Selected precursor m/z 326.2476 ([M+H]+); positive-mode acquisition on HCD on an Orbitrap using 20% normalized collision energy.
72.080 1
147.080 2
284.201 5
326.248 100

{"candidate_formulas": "C12H29F2N7O (+0.5 ppm), C22H31NO (-0.7 ppm), C17H31F4N (+3.3 ppm), C19H32FNO2 (-4.3 ppm); 6 CHNOPSFCl formulas within 5 ppm", "formula": "C22H31NO", "fragments": "284.201 C19H26NO+", "neutral_losses": "C3H6 (propene) to 284.201", "groups": "phenol; tertiary amine; benzene ring", "smiles": "Cc1ccc(O)c(C(CCN(C(C)C)C(C)C)c2ccccc2)c1", "name": "tolterodine"}
